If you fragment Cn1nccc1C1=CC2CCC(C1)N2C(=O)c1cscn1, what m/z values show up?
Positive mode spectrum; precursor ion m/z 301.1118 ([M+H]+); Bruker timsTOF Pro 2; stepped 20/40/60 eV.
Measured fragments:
S [over 30%]: 111.986, 301.112. M [5 to 30%]: 83.990, 91.055, 95.061, 132.074, 145.077, 160.087, 173.108. W [up to 5%]: 107.062, 115.055, 117.058, 130.066, 131.073, 143.027, 146.082, 147.093, 157.076, 158.084.
